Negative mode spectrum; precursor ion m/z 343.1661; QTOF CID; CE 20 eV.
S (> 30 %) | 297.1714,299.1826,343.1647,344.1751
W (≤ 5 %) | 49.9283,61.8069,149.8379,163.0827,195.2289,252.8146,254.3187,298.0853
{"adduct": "[M-H]-", "candidate_formulas": "C19H24N2O4 (-0.7 ppm), C19H30ClFS (-2.0 ppm), C17H21FN6O (-7.9 ppm), C15H28N4OS2 (+8.5 ppm), C14H30FO6P (-8.8 ppm); 53 CHNOPSFCl formulas within 10 ppm", "formula": "C19H24N2O4", "precursor_ion": "C19H23N2O4-", "smiles": "O=C(O)CCC1CCCCN1C(=O)c1ccc(N2CCCC2=O)cc1"}
